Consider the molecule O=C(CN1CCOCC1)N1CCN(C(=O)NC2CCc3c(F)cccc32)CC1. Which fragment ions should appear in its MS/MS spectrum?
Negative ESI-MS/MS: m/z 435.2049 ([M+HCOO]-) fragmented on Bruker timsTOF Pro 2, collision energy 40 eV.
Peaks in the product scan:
125.073	148
143.083	251	C6H11N2O2-
148.056	60	C9H7FN-
176.052	32	C10H7FNO-
182.129	82	C9H16N3O-
194.130	36	C10H16N3O-
212.140	999	C10H18N3O2-
Collision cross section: 205.0
